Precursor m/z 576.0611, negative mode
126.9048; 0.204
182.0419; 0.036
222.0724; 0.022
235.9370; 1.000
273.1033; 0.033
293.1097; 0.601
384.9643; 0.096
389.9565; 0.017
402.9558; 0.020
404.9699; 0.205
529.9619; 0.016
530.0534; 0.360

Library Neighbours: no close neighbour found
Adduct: [M+HCOO]-
Neutral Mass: 531.0631
Formula: C21H21F3IN3O2
Diagnostic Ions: 126.9048 = iodide
Groups: amide; alcohol; secondary amine; aniline nitrogen; benzene ring; piperidine; aryl fluoride
Name: Cobimetinib
Smiles: O=C(c1ccc(F)c(F)c1Nc1ccc(I)cc1F)N1CC(O)(C2CCCCN2)C1
Instrument: Orbitrap ID-X
Collision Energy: NCE 20
